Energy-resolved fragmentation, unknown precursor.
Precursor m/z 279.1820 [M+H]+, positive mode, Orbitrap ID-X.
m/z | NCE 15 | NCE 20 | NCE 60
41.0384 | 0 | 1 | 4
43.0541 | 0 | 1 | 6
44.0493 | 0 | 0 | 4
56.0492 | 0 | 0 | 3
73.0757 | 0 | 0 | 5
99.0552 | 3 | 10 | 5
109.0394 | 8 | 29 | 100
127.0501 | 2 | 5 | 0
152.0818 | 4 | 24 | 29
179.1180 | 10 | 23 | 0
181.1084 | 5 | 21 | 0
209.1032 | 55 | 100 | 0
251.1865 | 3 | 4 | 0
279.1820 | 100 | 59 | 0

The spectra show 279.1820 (C14H23N4O2+) as the strongest signal at low energy, with 109.0394 (C5H5N2O+) taking its place at high energy.
{"fragments": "209.1032 C9H13N4O2+; 181.1084 C8H13N4O+; 179.1180 C10H15N2O+; 152.0818 C7H10N3O+; 109.0394 C5H5N2O+", "formula": "C14H22N4O2", "smiles": "n1(C(CC)CC)ncc(C(=O)N2CCNC(=O)C2)c1C"}
